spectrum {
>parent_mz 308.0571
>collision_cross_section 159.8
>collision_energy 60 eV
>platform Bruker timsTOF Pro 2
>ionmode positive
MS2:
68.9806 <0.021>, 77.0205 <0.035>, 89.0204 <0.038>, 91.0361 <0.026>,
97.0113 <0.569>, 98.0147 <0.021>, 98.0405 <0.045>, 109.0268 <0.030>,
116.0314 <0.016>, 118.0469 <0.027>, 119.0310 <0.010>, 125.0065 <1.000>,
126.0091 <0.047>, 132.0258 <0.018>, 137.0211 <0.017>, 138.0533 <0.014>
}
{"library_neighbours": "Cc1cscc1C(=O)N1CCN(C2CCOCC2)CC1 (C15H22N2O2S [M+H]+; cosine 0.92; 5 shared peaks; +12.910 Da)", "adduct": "[M+H]+", "neutral_mass": "307.0490", "formula": "C12H12F3NO3S", "fragments": "89.0204 C4H3F2+; 77.0205 C3H3F2+", "rdbe": "6", "smiles": "Cc1cscc1C(=O)N1CCC(C(=O)O)(C(F)(F)F)C1"}
